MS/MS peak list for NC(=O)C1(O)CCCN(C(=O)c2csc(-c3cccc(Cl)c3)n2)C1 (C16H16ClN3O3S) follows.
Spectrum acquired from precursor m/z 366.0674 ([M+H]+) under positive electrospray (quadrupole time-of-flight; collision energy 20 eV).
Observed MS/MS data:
Abundant [above 30% of base peak]: 321.046 [C15H14ClN2O2S+]; 366.068 [C16H17ClN3O3S+]. Less abundant [5-30%]: 127.087 [C6H11N2O+]; 221.978 [C10H5ClNOS+]; 331.031 [C16H12ClN2O2S+]. Low abundance [below 5%]: 239.989; 305.052 [C15H14ClN2OS+].
